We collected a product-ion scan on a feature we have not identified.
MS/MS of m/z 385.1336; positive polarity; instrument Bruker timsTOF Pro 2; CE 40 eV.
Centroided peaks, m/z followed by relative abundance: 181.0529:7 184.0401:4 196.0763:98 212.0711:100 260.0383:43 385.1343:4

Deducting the [M+H]+ adduct from the precursor gives 385.1336 - 1.0073 = 384.1263 Da.
formula_candidates=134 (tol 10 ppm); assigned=C19H20N4O3S; error=+1.9 ppm; rdbe=12
Annotated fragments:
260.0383 C13H10NO3S+, loss of C6H11N3
196.0763 C13H10NO+, loss of C6H11N3O2S
Fragmentation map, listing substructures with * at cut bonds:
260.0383 *S(=O)(=O)c1ccc2c3c(cccc13)C(=O)N2CC
196.0763 *c1ccc2c3c(cccc13)C(=O)N2CC
Formula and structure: C19H20N4O3S; CCN1C(=O)c2cccc3c(S(=O)(=O)NCCCn4ccnc4)ccc1c23
